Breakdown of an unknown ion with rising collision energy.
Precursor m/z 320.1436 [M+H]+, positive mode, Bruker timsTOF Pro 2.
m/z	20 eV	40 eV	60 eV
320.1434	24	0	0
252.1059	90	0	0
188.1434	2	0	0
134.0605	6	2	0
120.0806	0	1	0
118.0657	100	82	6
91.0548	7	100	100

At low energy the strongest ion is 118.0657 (C8H8N+), but at high energy 91.0548 (C7H7+) outgrows it.
FRAGMENTS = 252.1059 C13H18NO2S+; 118.0657 C8H8N+; 91.0548 C7H7+
FORMULA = C16H21N3O2S
SMILES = CC1CC(S(=O)(=O)NCc2ccc(Cn3cccn3)cc2)C1
NAME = 3-methyl-N-({4-[(1H-pyrazol-1-yl)methyl]phenyl}methyl)cyclobutane-1-sulfonamide
